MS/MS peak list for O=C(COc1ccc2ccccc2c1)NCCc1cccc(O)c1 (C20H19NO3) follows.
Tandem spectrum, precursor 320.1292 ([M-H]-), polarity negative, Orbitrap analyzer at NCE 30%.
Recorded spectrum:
{"mz_array": [262.1232, 200.0712, 176.0716, 162.0557, 157.0654, 143.0497, 142.0657, 121.0291, 107.0498, 93.0341], "intensity_array": [24, 100, 2, 3, 3, 100, 73, 7, 48, 8]}
